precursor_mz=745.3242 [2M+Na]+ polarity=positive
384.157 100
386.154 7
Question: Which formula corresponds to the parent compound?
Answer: C18H24ClN5O
Question: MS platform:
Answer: Bruker timsTOF Pro 2
Question: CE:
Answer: 40 eV
Question: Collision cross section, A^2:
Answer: 258.1
